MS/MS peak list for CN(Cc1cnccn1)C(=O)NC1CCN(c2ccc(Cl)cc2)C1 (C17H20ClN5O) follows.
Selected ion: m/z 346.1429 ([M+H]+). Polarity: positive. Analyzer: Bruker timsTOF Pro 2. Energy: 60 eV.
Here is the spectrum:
strong (over 30%): 81.0457 [C4H5N2+],93.0453 [C5H5N2+],111.0002 [C6H4Cl+],124.0876 [C6H10N3+],138.0112 [C7H5ClN+],180.0583 [C10H11ClN+]. medium (5 to 30%): 66.0351 [C4H4N+],95.0609 [C5H7N2+],117.0580 [C8H7N+],130.0658 [C9H8N+],140.0266 [C7H7ClN+],143.0737 [C10H9N+],144.0808 [C10H10N+],145.0884 [C10H11N+],178.0428 [C10H9ClN+].
CCS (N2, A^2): 183.8
